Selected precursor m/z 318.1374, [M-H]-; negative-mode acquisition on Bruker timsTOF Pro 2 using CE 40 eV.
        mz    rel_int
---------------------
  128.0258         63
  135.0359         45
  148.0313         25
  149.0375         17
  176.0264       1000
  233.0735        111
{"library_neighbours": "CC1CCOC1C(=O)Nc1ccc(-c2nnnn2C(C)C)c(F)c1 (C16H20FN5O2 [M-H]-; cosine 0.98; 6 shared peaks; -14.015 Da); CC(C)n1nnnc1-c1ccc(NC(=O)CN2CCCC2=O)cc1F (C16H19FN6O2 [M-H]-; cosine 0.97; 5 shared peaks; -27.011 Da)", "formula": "C15H18FN5O2", "precursor_ion": "C15H17FN5O2-", "smiles": "CC(C)n1nnnc1-c1ccc(NC(=O)C2CCCO2)cc1F"}
